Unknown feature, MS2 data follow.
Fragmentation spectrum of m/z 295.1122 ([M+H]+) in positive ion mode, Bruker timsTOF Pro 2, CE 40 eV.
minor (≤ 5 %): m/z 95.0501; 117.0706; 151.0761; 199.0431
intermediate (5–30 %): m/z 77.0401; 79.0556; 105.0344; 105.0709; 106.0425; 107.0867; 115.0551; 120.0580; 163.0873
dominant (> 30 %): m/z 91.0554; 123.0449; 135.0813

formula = C14H18N2O3S
smiles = CCOc1ccc(S(=O)(=O)n2nc(C)cc2C)cc1C
